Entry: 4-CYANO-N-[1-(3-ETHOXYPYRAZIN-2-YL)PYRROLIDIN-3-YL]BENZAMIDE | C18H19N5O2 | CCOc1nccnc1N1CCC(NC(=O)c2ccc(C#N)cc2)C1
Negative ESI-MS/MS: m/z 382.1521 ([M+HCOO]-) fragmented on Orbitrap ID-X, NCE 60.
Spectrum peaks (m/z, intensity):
185.072 4 C11H9N2O-
146.025 5
145.041 7 C8H5N2O-
144.046 5 C9H6NO-
110.036 4 C4H4N3O-
102.035 100 C7H4N-
44.998 4
41.998 8 CNO-
